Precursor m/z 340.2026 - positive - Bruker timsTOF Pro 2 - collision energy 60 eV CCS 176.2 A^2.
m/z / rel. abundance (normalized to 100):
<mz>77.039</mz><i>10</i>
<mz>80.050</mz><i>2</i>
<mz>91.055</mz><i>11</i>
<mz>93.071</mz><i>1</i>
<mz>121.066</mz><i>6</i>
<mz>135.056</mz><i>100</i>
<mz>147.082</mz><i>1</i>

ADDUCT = [M+H]+
FORMULA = C20H25N3O2
SMILES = N1(C(=O)c2n[nH]c3c2CCC3)CCCC(Cc2ccccc2OC)C1
